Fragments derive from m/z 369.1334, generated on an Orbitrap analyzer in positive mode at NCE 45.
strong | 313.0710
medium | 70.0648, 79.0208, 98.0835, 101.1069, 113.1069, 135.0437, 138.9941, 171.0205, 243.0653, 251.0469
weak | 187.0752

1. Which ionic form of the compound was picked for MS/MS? [M+H]+
2. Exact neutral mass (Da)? 368.1260
3. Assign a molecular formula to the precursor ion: C21H21O6+
4. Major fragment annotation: 313.0710 C17H13O6+; 243.0653 C14H11O4+
5. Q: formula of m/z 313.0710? C17H13O6+
6. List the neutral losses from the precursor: C4H8 (butene) to 313.0710
7. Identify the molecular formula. C21H20O6
8. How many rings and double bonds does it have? 12
9. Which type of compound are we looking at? Flavones
10. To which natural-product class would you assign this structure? Shikimates and Phenylpropanoids / Flavonoids
11. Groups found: phenol; methoxy; benzene ring; prenyl
12. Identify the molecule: Icaritin
13. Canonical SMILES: COc1ccc(-c2oc3c(CC=C(C)C)c(O)cc(O)c3c(=O)c2O)cc1
